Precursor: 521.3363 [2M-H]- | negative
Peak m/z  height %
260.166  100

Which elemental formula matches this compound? C16H23NO2
Instrument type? Bruker timsTOF Pro 2
Collision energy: stepped 20/40/60 eV
